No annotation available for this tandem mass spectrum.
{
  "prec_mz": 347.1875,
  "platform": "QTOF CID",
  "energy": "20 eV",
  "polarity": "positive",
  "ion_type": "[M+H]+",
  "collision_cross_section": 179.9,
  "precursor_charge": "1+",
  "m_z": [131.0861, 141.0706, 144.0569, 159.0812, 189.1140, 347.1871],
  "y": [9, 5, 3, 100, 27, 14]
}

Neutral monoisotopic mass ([M+H]+): 347.1875 - 1.0073 = 346.1802 Da
Formula: C21H22N4O, +2.5 ppm, RDBE 13 (one of 43 candidates at 10 ppm).
MS2 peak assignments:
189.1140 C10H13N4+, loss of C11H10O
159.0812 C11H11O+, loss of C10H12N4
141.0706 C11H9+, loss of C10H14N4O
131.0861 C10H11+, loss of C11H12N4O
The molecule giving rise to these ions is Cc1ccccc1C1CC1C(=O)N1CCN(c2ccc(C#N)cn2)CC1 (C21H22N4O).
